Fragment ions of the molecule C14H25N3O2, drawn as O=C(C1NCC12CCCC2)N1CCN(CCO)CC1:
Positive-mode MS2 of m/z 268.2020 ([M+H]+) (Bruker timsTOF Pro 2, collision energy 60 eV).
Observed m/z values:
tall, over 30%: 77.0386 [C6H5+]	79.0543 [C6H7+]	81.0699 [C6H9+]
medium, 5 to 30%: 67.0541 [C5H7+]	70.0647 [C4H8N+]	82.0649 [C5H8N+]	84.0686 [C4H8N2+]	88.0753 [C4H10NO+]	91.0544 [C7H7+]	93.0699 [C7H9+]	94.0647 [C6H8N+]	95.0738 [C6H9N+]	95.0865 [C7H11+]	109.0651 [C7H9O+]	110.0969 [C7H12N+]	131.1186 [C6H15N2O+]
short, up to 5%: 83.0595 [C4H7N2+]	84.0805 [C5H10N+]	108.0813 [C7H10N+]	113.1071 [C6H13N2+]
CCS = 167.9
